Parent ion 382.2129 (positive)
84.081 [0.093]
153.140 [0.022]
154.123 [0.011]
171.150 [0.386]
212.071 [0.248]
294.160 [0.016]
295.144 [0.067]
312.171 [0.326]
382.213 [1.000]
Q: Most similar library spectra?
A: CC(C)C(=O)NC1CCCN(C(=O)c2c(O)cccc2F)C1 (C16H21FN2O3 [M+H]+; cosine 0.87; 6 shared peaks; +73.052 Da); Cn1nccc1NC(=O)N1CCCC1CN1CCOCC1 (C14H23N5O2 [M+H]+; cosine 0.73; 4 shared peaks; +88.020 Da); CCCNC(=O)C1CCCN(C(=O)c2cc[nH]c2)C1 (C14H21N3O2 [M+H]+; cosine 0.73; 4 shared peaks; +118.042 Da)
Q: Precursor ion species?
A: [M+H]+
Q: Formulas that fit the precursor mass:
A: C22H27N3O3 (+1.0 ppm), C14H28F5N3O3 (+1.4 ppm), C12H28FN9O2S (-3.8 ppm), C14H32ClN7OS (-5.6 ppm), C11H27N9O6 (-7.4 ppm); 50 CHNOPSFCl formulas within 10 ppm
Q: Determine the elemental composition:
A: C22H27N3O3
Q: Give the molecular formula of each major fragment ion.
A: 312.171 C18H22N3O2+, 295.144 C18H19N2O2+, 212.071 C13H10NO2+, 171.150 C9H19N2O+, 84.081 C5H10N+
Q: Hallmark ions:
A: 84.081 = tetrahydropyridinium (piperidine type)
Q: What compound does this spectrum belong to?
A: N-[1-(6-methyl-2-oxo-5-phenyl-1,2-dihydropyridine-3-carbonyl)piperidin-3-yl]butanamide
Q: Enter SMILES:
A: CCCC(=O)NC1CCCN(C(=O)c2cc(-c3ccccc3)c(C)[nH]c2=O)C1
Q: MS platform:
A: Bruker timsTOF Pro 2
Q: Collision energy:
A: 20 eV
Q: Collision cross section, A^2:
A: 191.2
